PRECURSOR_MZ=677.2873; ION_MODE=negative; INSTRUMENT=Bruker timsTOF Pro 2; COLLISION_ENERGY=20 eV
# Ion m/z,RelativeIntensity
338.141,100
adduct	[2M-H]-
neutral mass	339.1471
formula	C20H21NO4
